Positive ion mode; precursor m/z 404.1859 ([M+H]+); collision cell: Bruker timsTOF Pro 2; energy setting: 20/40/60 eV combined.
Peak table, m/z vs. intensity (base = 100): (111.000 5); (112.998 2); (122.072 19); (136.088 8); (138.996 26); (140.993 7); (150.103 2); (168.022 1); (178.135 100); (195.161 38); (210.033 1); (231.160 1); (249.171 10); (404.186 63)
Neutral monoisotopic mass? 403.1775
Looking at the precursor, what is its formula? C20H27ClN5O2+
Main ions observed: 249.171 C13H21N4O+, 195.161 C10H19N4+, 138.996 C7H4ClO+, 136.088 C7H10N3+, 111.000 C6H4Cl+
Write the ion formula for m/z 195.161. C10H19N4+
To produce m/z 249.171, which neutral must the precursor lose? C7H6ClNO
Predicted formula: C20H26ClN5O2
Note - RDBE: 10
Detected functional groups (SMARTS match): amide; benzene ring; aryl chloride
Putative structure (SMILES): O=C(CCNC(=O)c1ccc(Cl)cc1)NCCCc1nnc2n1CCCCC2
